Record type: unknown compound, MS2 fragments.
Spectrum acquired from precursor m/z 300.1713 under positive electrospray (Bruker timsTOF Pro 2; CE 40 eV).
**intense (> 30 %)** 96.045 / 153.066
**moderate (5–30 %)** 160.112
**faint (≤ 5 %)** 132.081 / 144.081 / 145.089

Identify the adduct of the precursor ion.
[M+H]+
Formula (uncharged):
C17H21N3O2
SMILES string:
Cn1cc(CN2c3ccccc3CC2(C)C)c(=O)n(C)c1=O
Name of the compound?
5-[(2,2-dimethyl-2,3-dihydro-1H-indol-1-yl)methyl]-1,3-dimethyl-1,2,3,4-tetrahydropyrimidine-2,4-dione
